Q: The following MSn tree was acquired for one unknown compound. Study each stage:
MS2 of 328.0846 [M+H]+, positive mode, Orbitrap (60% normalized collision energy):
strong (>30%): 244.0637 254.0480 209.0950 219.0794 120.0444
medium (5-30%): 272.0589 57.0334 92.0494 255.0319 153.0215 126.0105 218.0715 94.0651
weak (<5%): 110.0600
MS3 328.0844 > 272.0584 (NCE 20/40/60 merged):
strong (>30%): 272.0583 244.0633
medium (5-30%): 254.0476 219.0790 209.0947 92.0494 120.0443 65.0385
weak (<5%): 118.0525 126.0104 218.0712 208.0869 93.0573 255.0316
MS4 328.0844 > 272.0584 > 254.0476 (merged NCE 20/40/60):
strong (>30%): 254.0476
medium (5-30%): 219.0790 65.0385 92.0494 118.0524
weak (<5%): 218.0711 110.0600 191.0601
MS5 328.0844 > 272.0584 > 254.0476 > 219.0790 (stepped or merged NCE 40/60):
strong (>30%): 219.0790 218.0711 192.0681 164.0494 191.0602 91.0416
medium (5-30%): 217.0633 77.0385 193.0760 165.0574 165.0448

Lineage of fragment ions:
C17H15ClN3O2+ -(C3H4O)-> C14H11ClN3O+ -(H2O)-> C14H9ClN3+ -(Cl)-> C14H9N3+
Q: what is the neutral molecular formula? C17H14ClN3O2
Inferred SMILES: CCC(=O)Nc1ccccc1-c1nc2cc(Cl)ccc2[nH]c1=O
